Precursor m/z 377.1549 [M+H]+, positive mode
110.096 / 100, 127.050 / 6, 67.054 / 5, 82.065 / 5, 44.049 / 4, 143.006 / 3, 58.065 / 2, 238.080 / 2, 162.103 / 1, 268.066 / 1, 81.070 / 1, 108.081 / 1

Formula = C19H22ClFN4O
Precursor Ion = C19H23ClFN4O+
Smiles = CN1CC2C(C1)C2CN(Cc1ccc(F)c(Cl)c1)C(=O)c1cn(C)cn1
Instrument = Orbitrap ID-X
Collision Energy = 30% (normalized)
